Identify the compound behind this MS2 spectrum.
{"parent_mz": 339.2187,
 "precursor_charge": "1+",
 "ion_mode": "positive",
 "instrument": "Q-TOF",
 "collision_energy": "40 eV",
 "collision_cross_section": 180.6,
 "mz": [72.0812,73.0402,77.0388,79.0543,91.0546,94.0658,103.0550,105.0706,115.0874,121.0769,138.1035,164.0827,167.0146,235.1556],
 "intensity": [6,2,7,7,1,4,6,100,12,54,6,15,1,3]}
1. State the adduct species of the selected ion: [M+H]+
2. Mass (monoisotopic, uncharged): 338.2107
3. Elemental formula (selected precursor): C20H27N4O+
4. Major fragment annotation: 164.0827 C8H10N3O+, 121.0769 C7H9N2+, 115.0874 C5H11N2O+, 105.0706 C8H9+, 79.0543 C6H7+
5. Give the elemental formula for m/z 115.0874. C5H11N2O+
6. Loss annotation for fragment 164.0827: C12H17N
7. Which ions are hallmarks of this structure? 77.0388 = phenyl
8. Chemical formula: C20H26N4O
9. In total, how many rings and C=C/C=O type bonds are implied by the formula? 10
10. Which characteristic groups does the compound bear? urea; benzene ring; pyrazole
11. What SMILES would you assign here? CC(c1ccccc1)N(CC1CC1)C(=O)NC1CCc2[nH]ncc2C1
